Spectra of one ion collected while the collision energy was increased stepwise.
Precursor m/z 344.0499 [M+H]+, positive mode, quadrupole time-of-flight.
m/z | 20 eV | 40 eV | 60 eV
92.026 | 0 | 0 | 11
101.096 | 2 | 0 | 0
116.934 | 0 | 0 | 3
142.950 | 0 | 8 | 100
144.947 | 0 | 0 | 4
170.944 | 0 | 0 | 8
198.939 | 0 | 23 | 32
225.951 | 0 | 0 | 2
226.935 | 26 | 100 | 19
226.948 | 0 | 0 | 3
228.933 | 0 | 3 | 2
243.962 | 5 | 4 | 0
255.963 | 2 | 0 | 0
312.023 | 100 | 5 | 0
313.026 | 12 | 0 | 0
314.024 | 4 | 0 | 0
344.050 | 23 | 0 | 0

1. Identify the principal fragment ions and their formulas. 312.023 C13H15BrNO3+, 226.935 C8H4BrO3+, 198.939 C7H4BrO2+, 92.026 C6H4O+
2. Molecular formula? C14H18BrNO4
3. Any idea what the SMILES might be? COCC(NC(=O)c1cc(Br)cc(C(=O)O)c1)C(C)C
